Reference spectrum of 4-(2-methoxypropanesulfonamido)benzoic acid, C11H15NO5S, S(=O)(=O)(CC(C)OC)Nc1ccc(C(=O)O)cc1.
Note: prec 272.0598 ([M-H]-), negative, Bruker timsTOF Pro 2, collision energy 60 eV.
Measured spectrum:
m/z 90.035, Int. 56 = C6H4N-
m/z 91.043, Int. 23 = C6H5N-
m/z 92.051, Int. 100 = C6H6N-
m/z 135.032, Int. 4 = C7H5NO2-
